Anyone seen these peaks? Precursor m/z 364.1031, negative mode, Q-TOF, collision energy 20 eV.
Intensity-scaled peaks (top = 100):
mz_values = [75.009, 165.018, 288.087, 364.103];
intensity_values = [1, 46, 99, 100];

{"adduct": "[M-H]-", "neutral_mass": "365.1097", "candidate_formulas": "C10H22ClF2N5O3S (+1.0 ppm), C18H20FNO4S (+1.8 ppm), C13H27Cl2FNO3P (+3.9 ppm), C18H21ClFN3S (-6.8 ppm), C12H19N3O10 (+9.1 ppm); 102 CHNOPSFCl formulas within 10 ppm", "formula": "C18H20FNO4S", "smiles": "COCC1(C(=O)O)CCN(C(=O)c2sc3cc(F)ccc3c2C)CC1"}
